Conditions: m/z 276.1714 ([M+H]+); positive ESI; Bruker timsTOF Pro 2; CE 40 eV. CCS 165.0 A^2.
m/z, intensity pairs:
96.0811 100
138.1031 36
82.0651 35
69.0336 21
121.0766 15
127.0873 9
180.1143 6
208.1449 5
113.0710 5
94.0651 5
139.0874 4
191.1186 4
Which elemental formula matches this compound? C15H21N3O2. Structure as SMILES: CC(C)c1nnc(C23CCC2CCN3C(=O)C2CC2)o1.
